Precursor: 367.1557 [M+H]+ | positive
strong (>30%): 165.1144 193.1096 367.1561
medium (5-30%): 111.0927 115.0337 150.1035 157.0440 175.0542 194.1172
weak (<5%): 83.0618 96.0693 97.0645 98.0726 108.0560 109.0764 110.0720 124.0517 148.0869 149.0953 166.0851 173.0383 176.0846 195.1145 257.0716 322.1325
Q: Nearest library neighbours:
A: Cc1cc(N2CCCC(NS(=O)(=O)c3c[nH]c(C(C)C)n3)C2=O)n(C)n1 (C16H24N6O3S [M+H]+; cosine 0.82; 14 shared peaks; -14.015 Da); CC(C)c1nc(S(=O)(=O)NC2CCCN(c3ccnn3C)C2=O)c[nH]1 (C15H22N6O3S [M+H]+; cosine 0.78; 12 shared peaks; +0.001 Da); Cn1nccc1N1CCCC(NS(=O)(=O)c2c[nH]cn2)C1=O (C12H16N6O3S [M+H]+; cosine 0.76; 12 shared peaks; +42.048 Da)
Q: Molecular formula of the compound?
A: C15H22N6O3S
Q: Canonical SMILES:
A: CCn1cc(S(=O)(=O)NC2CCCN(c3ccn(C)n3)C2=O)nc1C
Q: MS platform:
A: Bruker timsTOF Pro 2
Q: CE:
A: 20/40/60 eV combined
Q: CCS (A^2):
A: 187.7
